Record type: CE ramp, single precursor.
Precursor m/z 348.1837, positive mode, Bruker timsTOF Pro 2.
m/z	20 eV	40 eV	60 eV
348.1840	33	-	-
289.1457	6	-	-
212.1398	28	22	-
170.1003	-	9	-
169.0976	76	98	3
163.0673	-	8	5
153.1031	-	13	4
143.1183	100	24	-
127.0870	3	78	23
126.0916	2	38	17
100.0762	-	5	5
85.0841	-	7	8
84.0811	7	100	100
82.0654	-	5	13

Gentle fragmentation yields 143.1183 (C7H15N2O+) as the main ion, while stronger fragmentation makes 84.0811 (C5H10N+) the main ion.
ADDUCT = [M+H]+
FRAGMENTS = 212.1398 C10H18N3O2+; 169.0976 C8H13N2O2+; 143.1183 C7H15N2O+; 127.0870 C6H11N2O+; 126.0916 C7H12NO+; 84.0811 C5H10N+; 82.0654 C5H8N+
FORMULA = C17H22FN5O2
SMILES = CC(=O)NC1CCCN(C(=O)NCCNc2cccc(F)c2C#N)C1
NAME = N-{2-[(2-cyano-3-fluorophenyl)amino]ethyl}-3-acetamidopiperidine-1-carboxamide
